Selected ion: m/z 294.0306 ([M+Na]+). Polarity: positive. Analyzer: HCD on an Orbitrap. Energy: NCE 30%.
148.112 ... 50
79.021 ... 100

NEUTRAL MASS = 271.0411
CANDIDATE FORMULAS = C7H8F3N3O5 (-0.8 ppm), C12H11ClFNO3 (+0.8 ppm), C8H10ClN7S (+2.5 ppm), C7H15Cl2N5S (-4.2 ppm), C10H10FN3O3S (-4.8 ppm); 17 CHNOPSFCl formulas within 5 ppm
FORMULA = C12H11ClFNO3
PRECURSOR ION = C12H11ClFNNaO3+
